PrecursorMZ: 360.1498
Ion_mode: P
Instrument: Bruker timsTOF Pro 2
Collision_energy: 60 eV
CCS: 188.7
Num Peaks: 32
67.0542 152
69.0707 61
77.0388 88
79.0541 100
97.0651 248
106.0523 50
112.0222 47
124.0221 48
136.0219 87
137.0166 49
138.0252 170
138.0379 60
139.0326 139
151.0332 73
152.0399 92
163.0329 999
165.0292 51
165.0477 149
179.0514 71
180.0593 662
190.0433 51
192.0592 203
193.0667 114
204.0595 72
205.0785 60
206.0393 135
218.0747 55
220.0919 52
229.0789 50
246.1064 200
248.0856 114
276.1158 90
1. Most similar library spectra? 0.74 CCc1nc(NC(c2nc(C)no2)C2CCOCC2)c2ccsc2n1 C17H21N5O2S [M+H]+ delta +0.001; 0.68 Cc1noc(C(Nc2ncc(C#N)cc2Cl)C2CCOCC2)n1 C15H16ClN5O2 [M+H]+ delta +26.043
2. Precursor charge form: [M+H]+
3. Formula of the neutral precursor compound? C17H21N5O2S
4. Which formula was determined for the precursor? C17H22N5O2S+
5. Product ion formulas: 180.0593 C8H10N3S+, 163.0329 C8H7N2S+, 97.0651 C6H9O+
6. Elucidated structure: Cc1noc(C(Nc2nc(C)nc3scc(C)c23)C2CCOCC2)n1
